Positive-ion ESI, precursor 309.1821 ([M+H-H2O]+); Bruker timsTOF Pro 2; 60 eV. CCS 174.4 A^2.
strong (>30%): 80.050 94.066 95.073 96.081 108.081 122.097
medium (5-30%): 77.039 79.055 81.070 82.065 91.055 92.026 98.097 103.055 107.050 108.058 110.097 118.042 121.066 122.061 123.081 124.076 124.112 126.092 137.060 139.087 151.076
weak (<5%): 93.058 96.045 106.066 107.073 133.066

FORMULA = C17H22N6O
NAME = N-{1-[(pyridin-2-yl)methyl]-1H-pyrazol-4-yl}-1,7-diazaspiro[4.4]nonane-1-carboxamide
SMILES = O=C(Nc1cnn(Cc2ccccn2)c1)N1CCCC12CCNC2
